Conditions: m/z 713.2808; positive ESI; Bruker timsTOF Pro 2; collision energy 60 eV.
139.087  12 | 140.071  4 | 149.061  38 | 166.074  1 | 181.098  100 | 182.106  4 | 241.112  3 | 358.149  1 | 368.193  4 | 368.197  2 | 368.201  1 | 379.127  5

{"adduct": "[2M+H]+", "formula": "C19H20N2O5", "fragments": "181.098 C9H13N2O2+; 149.061 C9H9O2+; 139.087 C7H11N2O+", "groups": "amide, methoxy, benzene ring", "smiles": "COc1ccc(NC(C)=O)cc1NC(=O)Cc1ccc2c(c1)OCCO2"}
